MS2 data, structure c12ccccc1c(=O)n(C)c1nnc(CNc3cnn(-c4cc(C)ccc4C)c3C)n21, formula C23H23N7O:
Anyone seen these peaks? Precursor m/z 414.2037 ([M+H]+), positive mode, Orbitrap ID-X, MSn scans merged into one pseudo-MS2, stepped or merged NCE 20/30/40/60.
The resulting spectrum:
69.045 [8]; 89.039 [8] [C7H5+]; 93.045 [12] [C5H5N2+]; 105.070 [12] [C8H9+]; 116.049 [14]; 144.044 [15]; 146.096 [8]; 187.123 [14] [C12H15N2+]; 201.077 [35] [C10H9N4O+]; 213.077 [41] [C11H9N4O+]; 214.134 [100] [C13H16N3+]; 414.204 [11] [C23H24N7O+]
